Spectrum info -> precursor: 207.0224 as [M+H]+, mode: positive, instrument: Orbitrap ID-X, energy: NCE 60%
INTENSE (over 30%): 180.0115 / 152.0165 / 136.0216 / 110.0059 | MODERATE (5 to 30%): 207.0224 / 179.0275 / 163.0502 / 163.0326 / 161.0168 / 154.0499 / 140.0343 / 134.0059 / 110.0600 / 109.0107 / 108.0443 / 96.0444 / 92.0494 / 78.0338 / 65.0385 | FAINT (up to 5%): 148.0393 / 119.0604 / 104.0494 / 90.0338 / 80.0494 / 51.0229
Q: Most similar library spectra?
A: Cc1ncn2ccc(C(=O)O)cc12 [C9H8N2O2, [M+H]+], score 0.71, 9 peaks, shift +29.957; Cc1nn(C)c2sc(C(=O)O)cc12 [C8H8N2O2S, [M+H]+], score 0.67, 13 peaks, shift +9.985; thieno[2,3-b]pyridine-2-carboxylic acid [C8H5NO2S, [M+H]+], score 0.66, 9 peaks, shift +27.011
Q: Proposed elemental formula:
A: C9H6N2O2S
Q: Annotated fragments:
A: 179.0275 C8H7N2OS+, 163.0326 C8H7N2S+, 161.0168 C8H5N2S+, 108.0443 C6H6NO+, 96.0444 C5H6NO+, 80.0494 C5H6N+, 78.0338 C5H4N+
Q: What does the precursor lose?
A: CO (carbon monoxide) to 179.0275; CO2 (carbon dioxide) to 163.0326; CH2O2 (formic acid (or H2O + CO)) to 161.0168
Q: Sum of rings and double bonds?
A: 8
Q: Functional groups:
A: carboxylic acid; pyridine; thiazole
Q: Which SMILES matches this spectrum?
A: O=C(O)c1ccc(-c2cscn2)nc1
